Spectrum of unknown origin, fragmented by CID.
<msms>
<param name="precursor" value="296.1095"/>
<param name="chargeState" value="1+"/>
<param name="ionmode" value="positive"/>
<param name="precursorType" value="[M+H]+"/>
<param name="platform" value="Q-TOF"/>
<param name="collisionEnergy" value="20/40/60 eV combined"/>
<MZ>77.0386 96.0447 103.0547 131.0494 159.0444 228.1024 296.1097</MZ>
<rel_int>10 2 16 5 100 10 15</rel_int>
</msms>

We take [M+H]+, so the intact neutral weighs 296.1095 - 1.0073 = 295.1022 Da.
Accurate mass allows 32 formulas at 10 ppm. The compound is C15H15F2NO3 (+0.8 ppm, 8 rings plus double bonds).
Interpreting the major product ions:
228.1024 C14H14NO2+, loss of CH2F2O
159.0444 C10H7O2+, loss of C5H9F2NO
131.0494 C9H7O+, loss of C6H9F2NO2
103.0547 C8H7+, loss of C7H9F2NO3
77.0386 C6H5+, loss of C9H11F2NO3; phenyl
Output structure Cc1oc2ccccc2c1C(=O)N1CCC(OC(F)F)C1, formula C15H15F2NO3.
